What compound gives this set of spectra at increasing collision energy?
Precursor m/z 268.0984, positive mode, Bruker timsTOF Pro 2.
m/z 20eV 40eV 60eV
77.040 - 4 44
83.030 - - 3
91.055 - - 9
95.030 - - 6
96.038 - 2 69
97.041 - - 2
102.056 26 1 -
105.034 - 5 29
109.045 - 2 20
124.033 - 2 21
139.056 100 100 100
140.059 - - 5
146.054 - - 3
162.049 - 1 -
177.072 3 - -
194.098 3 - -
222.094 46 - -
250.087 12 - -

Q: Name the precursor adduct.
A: [M+H]+
Q: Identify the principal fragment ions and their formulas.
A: 250.087 C13H13FNO3+, 222.094 C12H13FNO2+, 139.056 C8H8FO+, 124.033 C7H5FO+, 109.045 C7H6F+, 105.034 C7H5O+, 102.056 C4H8NO2+, 96.038 C6H5F+
Q: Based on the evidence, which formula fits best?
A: C13H14FNO4
Q: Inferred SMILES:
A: COc1ccc(CC(=O)NC2(C(=O)O)CC2)cc1F
